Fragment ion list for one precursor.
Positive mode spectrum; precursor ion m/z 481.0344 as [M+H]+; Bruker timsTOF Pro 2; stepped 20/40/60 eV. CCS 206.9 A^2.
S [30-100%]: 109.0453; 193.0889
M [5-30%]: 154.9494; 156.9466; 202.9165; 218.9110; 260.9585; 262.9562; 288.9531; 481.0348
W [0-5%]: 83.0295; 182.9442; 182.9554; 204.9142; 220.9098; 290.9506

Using [M+H]+, the arithmetic 481.0344 - 1.0073 gives 480.0271 Da for M.
Allowing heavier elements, C19H18BrFN4O3S fits at +0.9 ppm (RDBE 12).
Fragments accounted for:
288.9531 C10H10BrO3S+, loss of C9H9FN4
218.9110 C6H4BrO2S+, loss of C13H15FN4O
202.9165 C6H4BrOS+, loss of C13H15FN4O2
154.9494 C6H4Br+, loss of C13H15FN4O3S
109.0453 C7H6F+, loss of C12H13BrN4O3S; fluorobenzyl
Bond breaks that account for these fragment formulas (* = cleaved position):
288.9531 *C(=O)CCCS(=O)(=O)c1cccc(Br)c1
218.9110 *S(=O)(=O)c1cccc(Br)c1
154.9494 *c1cccc(Br)c1
109.0453 *Cc1cccc(F)c1
The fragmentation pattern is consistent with O=C(CCCS(=O)(=O)c1cccc(Br)c1)Nc1ncn(Cc2cccc(F)c2)n1, formula C19H18BrFN4O3S.
